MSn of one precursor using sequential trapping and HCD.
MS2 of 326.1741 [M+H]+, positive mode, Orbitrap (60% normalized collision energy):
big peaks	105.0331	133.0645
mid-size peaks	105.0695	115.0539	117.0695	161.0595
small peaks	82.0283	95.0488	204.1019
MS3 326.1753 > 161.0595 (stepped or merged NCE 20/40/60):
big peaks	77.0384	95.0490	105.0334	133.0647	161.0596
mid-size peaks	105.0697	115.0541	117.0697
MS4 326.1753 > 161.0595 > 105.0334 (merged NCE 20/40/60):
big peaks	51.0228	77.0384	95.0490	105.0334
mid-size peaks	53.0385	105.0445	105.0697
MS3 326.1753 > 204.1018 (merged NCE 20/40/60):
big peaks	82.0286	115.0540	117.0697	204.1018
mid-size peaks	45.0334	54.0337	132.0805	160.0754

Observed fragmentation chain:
C20H24NO3+ -(C10H15NO)-> C10H9O2+ -(C3H4O)-> C7H5O+
C20H24NO3+ -(C8H10O)-> C12H14NO2+
1. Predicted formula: C20H23NO3
2. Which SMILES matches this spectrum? Cc1cccc(C)c1OCCNC(=O)CCC(=O)c1ccccc1
